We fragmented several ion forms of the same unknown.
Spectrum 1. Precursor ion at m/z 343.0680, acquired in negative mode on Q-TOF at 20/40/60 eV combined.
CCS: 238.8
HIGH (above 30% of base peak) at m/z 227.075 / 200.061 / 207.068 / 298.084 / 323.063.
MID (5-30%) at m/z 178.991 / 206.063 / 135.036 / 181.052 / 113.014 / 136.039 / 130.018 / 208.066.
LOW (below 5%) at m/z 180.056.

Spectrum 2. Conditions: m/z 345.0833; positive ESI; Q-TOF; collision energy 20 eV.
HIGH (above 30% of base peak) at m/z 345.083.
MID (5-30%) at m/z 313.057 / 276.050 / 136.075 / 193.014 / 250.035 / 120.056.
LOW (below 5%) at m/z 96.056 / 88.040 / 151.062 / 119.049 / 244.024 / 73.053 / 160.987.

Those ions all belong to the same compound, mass 344.0753 from 343.0680 as [M-H]-; 344.0760 from 345.0833 as [M+H]+.
FORMULA	C13H14F2N4O3S
FRAGMENTS	from the [M+H]+ precursor, 313.057 C12H11F2N4O2S+, 276.050 C11H12F2NO3S+, 250.035 C9H10F2NO3S+, 120.056 C6H6N3+, 96.056 C4H6N3+
SMILES	COC1CC(c2ncn[nH]2)N(S(=O)(=O)c2cccc(F)c2F)C1
NAME	5-[(2S,4R)-1-(2,3-difluorobenzenesulfonyl)-4-methoxypyrrolidin-2-yl]-1H-1,2,4-triazole
